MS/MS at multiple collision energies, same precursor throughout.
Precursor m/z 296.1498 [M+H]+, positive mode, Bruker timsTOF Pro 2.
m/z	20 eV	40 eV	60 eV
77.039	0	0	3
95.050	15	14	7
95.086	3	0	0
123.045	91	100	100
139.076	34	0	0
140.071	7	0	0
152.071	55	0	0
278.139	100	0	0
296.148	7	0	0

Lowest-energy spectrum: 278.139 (C15H20NO4+) on top. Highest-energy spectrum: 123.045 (C7H7O2+) on top.
{"formula": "C15H21NO5", "smiles": "Cc1cc(C)c(C(=O)NCC(C(=O)O)C2CCOCC2)o1"}
